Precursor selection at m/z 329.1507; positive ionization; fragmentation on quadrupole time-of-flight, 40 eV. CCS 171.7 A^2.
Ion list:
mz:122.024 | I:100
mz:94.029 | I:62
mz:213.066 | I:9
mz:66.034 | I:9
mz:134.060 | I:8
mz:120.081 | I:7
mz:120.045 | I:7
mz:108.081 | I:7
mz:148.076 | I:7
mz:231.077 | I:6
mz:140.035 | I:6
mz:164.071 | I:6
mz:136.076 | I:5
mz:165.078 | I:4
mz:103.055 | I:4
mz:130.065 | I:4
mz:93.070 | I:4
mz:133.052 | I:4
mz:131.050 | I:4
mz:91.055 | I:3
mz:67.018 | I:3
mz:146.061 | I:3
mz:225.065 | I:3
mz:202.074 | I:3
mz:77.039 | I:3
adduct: [M+H]+
formula: C18H20N2O4
smiles: CC(C)n1ccc(C(=O)Nc2ccccc2OC2COC2)cc1=O
